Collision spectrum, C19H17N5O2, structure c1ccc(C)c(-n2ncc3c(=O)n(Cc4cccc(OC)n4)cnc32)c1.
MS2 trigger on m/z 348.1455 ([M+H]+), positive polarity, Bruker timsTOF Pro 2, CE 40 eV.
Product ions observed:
MZ 77.039 INT 0.114 [C6H5+]
MZ 79.042 INT 0.034 [C5H5N+]
MZ 79.055 INT 0.076 [C6H7+]
MZ 92.050 INT 0.070 [C6H6N+]
MZ 94.066 INT 0.097 [C6H8N+]
MZ 107.037 INT 0.067 [C4H3N4+]
MZ 122.060 INT 1.000 [C7H8NO+]
MZ 348.146 INT 0.099 [C19H18N5O2+]
